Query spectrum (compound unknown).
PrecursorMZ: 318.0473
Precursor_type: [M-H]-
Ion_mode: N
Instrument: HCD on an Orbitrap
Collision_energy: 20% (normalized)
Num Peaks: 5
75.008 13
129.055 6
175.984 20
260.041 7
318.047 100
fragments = 260.041 C10H14NO3S2-, 175.984 C5H6NO2S2-, 129.055 C6H9O3-, 75.008 C2H3O3-
formula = C12H17NO5S2
rdbe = 5
groups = carboxylic acid, sulfonamide, piperidine, thiophene
smiles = Cc1ccsc1S(=O)(=O)N1CCC(OCC(=O)O)CC1
